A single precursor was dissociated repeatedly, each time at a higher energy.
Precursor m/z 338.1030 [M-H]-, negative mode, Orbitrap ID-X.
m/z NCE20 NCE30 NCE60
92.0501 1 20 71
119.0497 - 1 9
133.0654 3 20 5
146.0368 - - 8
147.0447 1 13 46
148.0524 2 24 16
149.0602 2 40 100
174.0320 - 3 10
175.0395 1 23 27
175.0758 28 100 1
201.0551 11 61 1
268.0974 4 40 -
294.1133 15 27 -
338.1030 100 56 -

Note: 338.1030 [C19H16NO5-] is the top peak at low CE, replaced by 149.0602 [C9H9O2-] once the energy is high.
- Annotate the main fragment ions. 294.1133 C18H16NO3-, 268.0974 C16H14NO3-, 201.0551 C12H9O3-, 175.0758 C11H11O2-, 175.0395 C10H7O3-, 149.0602 C9H9O2-, 148.0524 C9H8O2-, 147.0447 C9H7O2-
- What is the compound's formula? C19H17NO5
- Translate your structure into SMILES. c1(NC(=O)C2CC2c2ccc3c(c2)OCCO3)ccc(C(=O)O)cc1
